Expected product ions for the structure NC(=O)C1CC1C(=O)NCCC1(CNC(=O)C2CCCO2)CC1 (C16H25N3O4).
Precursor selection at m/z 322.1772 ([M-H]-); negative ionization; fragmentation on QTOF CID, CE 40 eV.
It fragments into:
> 30 %: 109.0406 [C5H5N2O-], 110.0240 [C5H4NO2-], 211.1450
5–30 %: 84.0449 [C4H6NO-], 127.0528, 211.1537, 304.1629 [C16H22N3O3-]
Collision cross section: 178.4
